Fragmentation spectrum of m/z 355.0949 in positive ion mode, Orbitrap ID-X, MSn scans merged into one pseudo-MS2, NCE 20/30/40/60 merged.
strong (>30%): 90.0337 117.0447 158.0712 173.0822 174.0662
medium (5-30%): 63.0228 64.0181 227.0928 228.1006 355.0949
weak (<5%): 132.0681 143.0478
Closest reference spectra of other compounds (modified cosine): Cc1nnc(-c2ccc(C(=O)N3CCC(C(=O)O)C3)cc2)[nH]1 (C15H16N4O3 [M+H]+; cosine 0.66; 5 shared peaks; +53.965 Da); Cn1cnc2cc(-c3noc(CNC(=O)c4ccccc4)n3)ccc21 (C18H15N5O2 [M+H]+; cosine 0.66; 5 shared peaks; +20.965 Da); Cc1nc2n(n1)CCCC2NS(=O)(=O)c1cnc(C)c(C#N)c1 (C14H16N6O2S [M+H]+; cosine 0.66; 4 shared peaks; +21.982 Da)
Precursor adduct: [M+H]+
Candidate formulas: C12H22ClF3O4S (-0.9 ppm), C18H15ClN4O2 (-2.1 ppm), C11H14F4N6OS (-2.7 ppm), C10H17Cl2FN8O (-2.9 ppm), C21H16F2OS (-3.9 ppm); 65 CHNOPSFCl formulas within 5 ppm
What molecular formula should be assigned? C18H15ClN4O2
Interpreted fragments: 227.0928 C12H11N4O+, 173.0822 C9H9N4+, 117.0447 C7H5N2+
SMILES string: c1(-c2ccc3ncn(C)c3c2)noc(C(C)Oc2cccc(Cl)c2)n1
Compound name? 6-{5-[1-(3-CHLOROPHENOXY)ETHYL]-1,2,4-OXADIAZOL-3-YL}-1-METHYL-1H-1,3-BENZODIAZOLE
